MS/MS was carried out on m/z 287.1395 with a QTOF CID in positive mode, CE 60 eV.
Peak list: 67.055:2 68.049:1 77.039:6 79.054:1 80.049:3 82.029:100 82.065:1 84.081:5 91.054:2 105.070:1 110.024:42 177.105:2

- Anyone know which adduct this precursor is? [M+H]+
- What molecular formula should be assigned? C16H18N2O3
- SMILES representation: Cc1cc(C(=O)N2CCC(Oc3ccccc3)CC2)on1
